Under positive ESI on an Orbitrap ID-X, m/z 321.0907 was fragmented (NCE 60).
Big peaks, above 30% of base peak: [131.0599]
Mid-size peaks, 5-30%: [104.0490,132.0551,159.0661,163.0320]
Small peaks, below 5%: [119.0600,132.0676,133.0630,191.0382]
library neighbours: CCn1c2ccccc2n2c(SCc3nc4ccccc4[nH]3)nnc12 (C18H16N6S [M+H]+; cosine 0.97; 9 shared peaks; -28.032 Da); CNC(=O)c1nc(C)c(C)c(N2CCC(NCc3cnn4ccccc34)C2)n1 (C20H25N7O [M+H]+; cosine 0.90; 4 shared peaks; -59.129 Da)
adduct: [M+H]+
formula: C16H12N6S
precursor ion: C16H13N6S+
fragments: 191.0382 C8H7N4S+; 163.0320 C8H7N2S+; 159.0661 C8H7N4+; 131.0599 C8H7N2+
groups: thioether, benzene ring, imidazole
smiles: c1ccc2[nH]c(CSc3n[nH]c4nc5ccccc5n34)nc2c1
